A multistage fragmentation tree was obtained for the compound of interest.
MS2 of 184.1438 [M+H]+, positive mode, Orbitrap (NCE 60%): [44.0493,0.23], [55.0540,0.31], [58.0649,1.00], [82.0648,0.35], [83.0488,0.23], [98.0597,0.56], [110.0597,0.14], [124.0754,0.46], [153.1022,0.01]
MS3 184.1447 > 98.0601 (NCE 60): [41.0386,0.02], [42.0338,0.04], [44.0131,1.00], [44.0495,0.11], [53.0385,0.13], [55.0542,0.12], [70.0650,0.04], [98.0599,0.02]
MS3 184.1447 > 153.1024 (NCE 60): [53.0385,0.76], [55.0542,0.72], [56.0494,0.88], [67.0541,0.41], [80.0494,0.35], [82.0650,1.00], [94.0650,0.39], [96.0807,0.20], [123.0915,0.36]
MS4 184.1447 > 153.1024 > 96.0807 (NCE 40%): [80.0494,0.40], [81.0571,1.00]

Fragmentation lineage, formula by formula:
C9H18N3O+ -(C4H10N2)-> C5H8NO+
C9H18N3O+ -(CH5N)-> C8H13N2O+ -(C2H3NO)-> C6H10N+
formula: C9H17N3O
smiles: CN1CCNC(=O)C12CCNCC2
